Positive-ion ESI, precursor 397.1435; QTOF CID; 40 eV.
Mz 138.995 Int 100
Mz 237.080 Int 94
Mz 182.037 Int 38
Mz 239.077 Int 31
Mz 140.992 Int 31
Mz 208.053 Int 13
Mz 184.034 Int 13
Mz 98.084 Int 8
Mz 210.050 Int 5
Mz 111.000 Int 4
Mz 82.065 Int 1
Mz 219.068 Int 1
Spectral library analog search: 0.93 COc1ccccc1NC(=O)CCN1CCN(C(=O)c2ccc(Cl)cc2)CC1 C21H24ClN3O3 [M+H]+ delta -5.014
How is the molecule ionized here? [M+H]+
Formula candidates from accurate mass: C19H20N6O2S (-1.6 ppm), C21H21ClN4O2 (+2.3 ppm), C19H25O7P (+6.1 ppm); 157 CHNOPSFCl formulas within 10 ppm
Formula: C21H21ClN4O2
Rings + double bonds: 13
Assigned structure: Cc1ccccc1-c1nnc(CN2CCN(C(=O)c3cccc(Cl)c3)CC2)o1
